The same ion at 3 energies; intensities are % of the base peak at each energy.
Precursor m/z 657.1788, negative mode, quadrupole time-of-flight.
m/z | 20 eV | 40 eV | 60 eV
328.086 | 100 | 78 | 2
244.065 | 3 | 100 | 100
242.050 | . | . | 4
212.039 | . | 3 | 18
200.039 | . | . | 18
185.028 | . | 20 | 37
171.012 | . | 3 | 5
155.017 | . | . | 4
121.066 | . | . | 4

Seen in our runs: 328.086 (C14H18NO6S-) tops the low-energy scan, 244.065 (C10H14NO4S-) tops the high-energy scan.
Q: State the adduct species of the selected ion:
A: [2M-H]-
Q: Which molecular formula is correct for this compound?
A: C14H19NO6S
Q: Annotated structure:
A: COc1ccc(C)cc1S(=O)(=O)N1CCOC(CC(=O)O)C1
Q: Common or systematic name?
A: 2-[4-(2-methoxy-5-methylbenzenesulfonyl)morpholin-2-yl]acetic acid
